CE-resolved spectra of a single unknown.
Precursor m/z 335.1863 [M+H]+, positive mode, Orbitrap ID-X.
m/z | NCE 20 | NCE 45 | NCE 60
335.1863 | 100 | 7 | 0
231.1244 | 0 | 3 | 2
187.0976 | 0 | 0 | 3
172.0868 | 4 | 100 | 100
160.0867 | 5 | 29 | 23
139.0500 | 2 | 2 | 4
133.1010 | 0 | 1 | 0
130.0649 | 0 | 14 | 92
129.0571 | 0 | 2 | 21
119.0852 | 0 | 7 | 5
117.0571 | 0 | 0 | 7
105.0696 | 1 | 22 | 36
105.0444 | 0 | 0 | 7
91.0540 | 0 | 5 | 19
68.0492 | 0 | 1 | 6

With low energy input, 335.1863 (C20H23N4O+) is the prominent product ion; with high energy input, 172.0868 (C10H10N3+) is.
FORMULA	C20H22N4O
SMILES	CCC(C(=O)NCc1cc(-c2ccccn2)nn1C)c1ccccc1
